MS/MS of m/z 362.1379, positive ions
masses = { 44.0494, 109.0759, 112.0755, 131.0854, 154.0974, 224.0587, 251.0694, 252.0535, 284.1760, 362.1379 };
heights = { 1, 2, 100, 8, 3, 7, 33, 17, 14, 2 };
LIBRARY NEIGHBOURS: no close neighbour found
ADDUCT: [M+H]+
CANDIDATE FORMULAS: C17H20ClN5O2 (+0.2 ppm), C12H21Cl2N9 (+2.6 ppm), C11H20F4N5O2P (+4.3 ppm); 43 CHNOPSFCl formulas within 5 ppm
FORMULA: C17H20ClN5O2
SMILES: Cc1cc(C)n(-c2ccc(Cl)c(C(=O)NC3CCN(C)C(=O)C3)n2)n1
INSTRUMENT: Orbitrap ID-X
COLLISION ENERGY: NCE 30%
